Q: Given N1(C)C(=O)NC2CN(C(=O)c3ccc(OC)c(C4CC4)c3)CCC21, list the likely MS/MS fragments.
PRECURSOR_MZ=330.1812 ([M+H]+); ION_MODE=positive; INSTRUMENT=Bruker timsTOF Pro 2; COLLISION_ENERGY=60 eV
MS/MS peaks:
major [over 30%]	91.055 [C7H7+]	104.063 [C8H8+]	115.055 [C9H7+]	131.050 [C9H7O+]	132.057	175.076 [C11H11O2+]
moderate [5 to 30%]	77.039 [C6H5+]	78.048 [C6H6+]	103.055 [C8H7+]	107.050 [C7H7O+]	117.071 [C9H9+]	147.082 [C10H11O+]
